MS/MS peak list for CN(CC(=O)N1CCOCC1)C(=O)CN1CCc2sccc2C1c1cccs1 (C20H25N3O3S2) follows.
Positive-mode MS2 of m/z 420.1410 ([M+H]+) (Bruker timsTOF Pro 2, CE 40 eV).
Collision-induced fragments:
234.041 8 C12H12NS2+
205.014 8 C11H9S2+
171.113 6 C8H15N2O2+
171.027 7
159.113 6 C7H15N2O2+
141.066 100 C6H9N2O2+
113.071 86 C5H9N2O+
97.011 5 C5H5S+
